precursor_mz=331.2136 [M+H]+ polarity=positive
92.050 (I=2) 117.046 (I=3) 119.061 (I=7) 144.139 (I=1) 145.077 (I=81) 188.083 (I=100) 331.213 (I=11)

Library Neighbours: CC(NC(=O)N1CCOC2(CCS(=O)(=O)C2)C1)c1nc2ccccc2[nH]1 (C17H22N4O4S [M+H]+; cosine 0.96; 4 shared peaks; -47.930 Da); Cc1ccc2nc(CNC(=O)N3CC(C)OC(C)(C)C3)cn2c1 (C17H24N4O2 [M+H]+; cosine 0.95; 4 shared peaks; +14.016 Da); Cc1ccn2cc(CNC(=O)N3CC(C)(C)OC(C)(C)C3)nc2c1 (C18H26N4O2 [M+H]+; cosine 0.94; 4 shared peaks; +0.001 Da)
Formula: C18H26N4O2
Smiles: Cc1cccc2nc(CNC(=O)N3CCOCC3CC(C)C)cn12
Name: N-({5-methylimidazo[1,2-a]pyridin-2-yl}methyl)-3-(2-methylpropyl)morpholine-4-carboxamide
Instrument: Bruker timsTOF Pro 2
Collision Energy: stepped 20/40/60 eV
Ccs: 184.3
